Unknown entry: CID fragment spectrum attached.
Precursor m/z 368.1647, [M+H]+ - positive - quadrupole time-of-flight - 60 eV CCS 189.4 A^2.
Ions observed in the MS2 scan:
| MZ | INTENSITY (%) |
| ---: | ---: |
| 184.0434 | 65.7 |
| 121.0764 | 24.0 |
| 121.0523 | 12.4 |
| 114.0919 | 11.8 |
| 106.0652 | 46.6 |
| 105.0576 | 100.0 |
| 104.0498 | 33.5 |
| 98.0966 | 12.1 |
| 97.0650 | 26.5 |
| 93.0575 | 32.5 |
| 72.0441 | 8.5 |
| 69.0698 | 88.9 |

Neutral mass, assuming [M+H]+: 368.1647 - 1.0073 = 367.1574 Da.
Accurate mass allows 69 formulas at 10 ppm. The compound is C17H25N3O4S (+2.3 ppm, 7 rings plus double bonds).
Fragment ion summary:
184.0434 C8H10NO2S+, loss of C9H16N2O2
106.0652 C7H8N+, loss of C10H18N2O4S
105.0576 C7H7N+, loss of C10H19N2O4S
104.0498 C7H6N+, loss of C10H20N2O4S
97.0650 C6H9O+, loss of C11H17N3O3S
93.0575 C6H7N+, loss of C11H19N2O4S
69.0698 C5H9+, loss of C12H17N3O4S
On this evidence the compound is 3-(cyclopentylformamido)-N-[(2-methanesulfonamidophenyl)methyl]propanamide (C17H25N3O4S), SMILES C(=O)(NCCC(=O)NCc1ccccc1NS(C)(=O)=O)C1CCCC1.
